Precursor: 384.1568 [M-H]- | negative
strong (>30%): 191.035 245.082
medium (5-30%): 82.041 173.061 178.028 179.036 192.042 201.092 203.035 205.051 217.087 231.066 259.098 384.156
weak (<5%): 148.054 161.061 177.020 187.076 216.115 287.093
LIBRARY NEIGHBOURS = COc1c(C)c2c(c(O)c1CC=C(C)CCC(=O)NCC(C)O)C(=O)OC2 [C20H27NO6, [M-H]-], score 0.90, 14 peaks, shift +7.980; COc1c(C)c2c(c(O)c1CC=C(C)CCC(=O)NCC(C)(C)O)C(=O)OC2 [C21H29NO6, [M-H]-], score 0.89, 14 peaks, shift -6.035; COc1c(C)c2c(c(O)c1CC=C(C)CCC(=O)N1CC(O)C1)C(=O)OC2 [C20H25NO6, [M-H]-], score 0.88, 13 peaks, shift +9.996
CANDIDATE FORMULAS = C20H23N3O5 (+0.8 ppm), C15H23F4N3O4 (+4.2 ppm), C11H28N7O4PS (-5.3 ppm), C14H28ClN3O7 (+6.5 ppm); 89 CHNOPSFCl formulas within 10 ppm
FORMULA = C20H23N3O5
PRECURSOR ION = C20H22N3O5-
FRAGMENTS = 245.082 C14H13O4-, 201.092 C13H13O2-, 191.035 C10H7O4-
SMILES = COc1c(C)c2c(c(O)c1CC=C(C)CCC(=O)Nc1cn[nH]c1)C(=O)OC2
NAME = 6-(4-hydroxy-6-methoxy-7-methyl-3-oxo-1,3-dihydro-2-benzofuran-5-yl)-4-methyl-N-(1H-pyrazol-4-yl)hex-4-enamide
INSTRUMENT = Bruker timsTOF Pro 2
COLLISION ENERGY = 40 eV
CCS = 191.6
